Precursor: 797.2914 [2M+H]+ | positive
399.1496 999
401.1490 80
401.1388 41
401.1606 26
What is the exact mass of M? 398.1413
Formula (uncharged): C20H22N4O3S
What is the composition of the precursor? C40H45N8O6S2+
Which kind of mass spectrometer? Bruker timsTOF Pro 2
Energy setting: 40 eV
CCS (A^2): 275.2
